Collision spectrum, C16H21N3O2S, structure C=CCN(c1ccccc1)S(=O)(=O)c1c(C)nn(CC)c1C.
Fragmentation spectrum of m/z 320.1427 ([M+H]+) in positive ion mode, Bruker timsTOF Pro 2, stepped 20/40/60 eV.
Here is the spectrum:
320.1433 100
279.1042 18
187.0544 10
159.0229 7
133.0890 12
132.0816 13
124.1004 62
109.0769 49
95.0612 7
93.0582 10
